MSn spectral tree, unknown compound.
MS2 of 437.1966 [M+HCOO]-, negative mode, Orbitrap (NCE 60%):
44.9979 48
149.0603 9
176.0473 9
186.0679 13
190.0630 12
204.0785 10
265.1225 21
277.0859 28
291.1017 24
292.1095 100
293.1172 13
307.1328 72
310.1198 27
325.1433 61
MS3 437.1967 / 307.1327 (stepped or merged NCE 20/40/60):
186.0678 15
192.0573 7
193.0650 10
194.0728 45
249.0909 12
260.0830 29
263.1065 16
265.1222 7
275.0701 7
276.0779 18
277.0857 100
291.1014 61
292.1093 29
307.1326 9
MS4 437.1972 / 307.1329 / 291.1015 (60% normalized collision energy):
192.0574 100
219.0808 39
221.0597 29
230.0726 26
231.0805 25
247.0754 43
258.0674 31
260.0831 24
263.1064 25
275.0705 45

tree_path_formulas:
C23H30FO7-, minus C3H11FO4 gives C20H19O3-, minus CH4 gives C19H15O3-
1. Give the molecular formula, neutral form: C22H29FO5
2. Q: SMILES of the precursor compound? CC1CC2C3CCC4=CC(=O)C=CC4(C)C3(F)C(O)CC2(C)C1(O)C(=O)CO
